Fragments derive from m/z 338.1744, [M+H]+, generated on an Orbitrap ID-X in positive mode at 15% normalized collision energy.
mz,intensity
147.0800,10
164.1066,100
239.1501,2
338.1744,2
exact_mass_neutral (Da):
337.1678
Possible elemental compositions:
C13H27N3O5S (-0.1 ppm), C21H23NO3 (-2.0 ppm), C14H20FN7O2 (+2.6 ppm), C15H28ClNO5 (+4.5 ppm); 21 CHNOPSFCl formulas within 5 ppm
Based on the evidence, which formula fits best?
C21H23NO3
Substructures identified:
amide, phenol, methoxy, benzene ring
Canonical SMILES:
COc1cccc(C2(NC(=O)C3CCCc4c(O)cccc43)CC2)c1
